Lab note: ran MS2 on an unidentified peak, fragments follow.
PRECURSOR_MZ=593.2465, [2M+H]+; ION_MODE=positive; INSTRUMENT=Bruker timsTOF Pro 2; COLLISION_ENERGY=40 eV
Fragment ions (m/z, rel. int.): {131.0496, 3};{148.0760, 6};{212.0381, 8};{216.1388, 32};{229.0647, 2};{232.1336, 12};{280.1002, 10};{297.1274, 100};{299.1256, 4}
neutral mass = 296.1195
fragments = 280.1002 C14H18NO3S+, 216.1388 C14H18NO+, 212.0381 C9H10NO3S+
formula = C14H20N2O3S
rdbe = 6
groups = amide; sulfonamide; benzene ring
smiles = Cc1cc(C)c(S(N)(=O)=O)cc1C(=O)NCC1CCC1
name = N-(cyclobutylmethyl)-2,4-dimethyl-5-sulfamoylbenzamide
